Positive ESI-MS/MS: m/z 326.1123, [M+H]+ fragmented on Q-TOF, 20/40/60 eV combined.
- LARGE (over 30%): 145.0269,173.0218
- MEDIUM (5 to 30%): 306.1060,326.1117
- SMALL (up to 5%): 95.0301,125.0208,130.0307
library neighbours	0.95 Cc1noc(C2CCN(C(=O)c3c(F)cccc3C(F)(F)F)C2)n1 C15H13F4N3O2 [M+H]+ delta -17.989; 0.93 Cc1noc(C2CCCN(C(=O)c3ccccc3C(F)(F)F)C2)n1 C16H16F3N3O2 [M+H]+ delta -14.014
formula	C15H14F3N3O2
smiles	Cc1noc(C2CCN(C(=O)c3ccccc3C(F)(F)F)C2)n1
